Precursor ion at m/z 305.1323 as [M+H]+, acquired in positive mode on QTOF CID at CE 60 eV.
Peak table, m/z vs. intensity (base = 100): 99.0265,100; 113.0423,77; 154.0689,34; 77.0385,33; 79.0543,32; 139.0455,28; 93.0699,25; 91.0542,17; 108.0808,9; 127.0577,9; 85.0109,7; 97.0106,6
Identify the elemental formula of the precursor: C16H21N2O2S+. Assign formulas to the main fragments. 154.0689 C8H12NS+, 79.0543 C6H7+, 77.0385 C6H5+. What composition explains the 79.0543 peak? C6H7+. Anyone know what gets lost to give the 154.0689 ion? C8H9NO2. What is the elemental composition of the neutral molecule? C16H20N2O2S. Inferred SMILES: CC(C)(C)c1csc(CN2C(=O)C3CC=CCC3C2=O)n1.
